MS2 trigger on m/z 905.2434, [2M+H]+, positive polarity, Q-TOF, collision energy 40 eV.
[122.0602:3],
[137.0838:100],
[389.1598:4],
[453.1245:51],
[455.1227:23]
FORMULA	C21H25ClN2O5S
FRAGMENTS	453.1245 C21H26ClN2O5S+
GROUPS	amide; alcohol; methoxy; aniline nitrogen; sulfonamide; benzene ring; piperidine
SMILES	COc1ccccc1N(C)S(=O)(=O)c1ccc(Cl)c(C(=O)N2CCCC(CO)C2)c1
